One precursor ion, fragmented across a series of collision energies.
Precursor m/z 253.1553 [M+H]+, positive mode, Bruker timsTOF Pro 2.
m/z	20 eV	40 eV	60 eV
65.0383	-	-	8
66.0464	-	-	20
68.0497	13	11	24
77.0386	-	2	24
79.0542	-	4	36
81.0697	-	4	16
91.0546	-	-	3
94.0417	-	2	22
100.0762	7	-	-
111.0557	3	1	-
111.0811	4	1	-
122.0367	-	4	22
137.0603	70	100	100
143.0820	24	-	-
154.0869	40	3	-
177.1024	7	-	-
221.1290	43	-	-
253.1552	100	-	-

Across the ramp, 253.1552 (C13H21N2O3+) is the base peak at the low end and 137.0603 (C8H9O2+) at the high end.
FORMULA: C13H20N2O3
SMILES: CCc1cc(C)c(C(=O)NC2CNCC2OC)o1
NAME: 5-ethyl-N-(4-methoxypyrrolidin-3-yl)-3-methylfuran-2-carboxamide
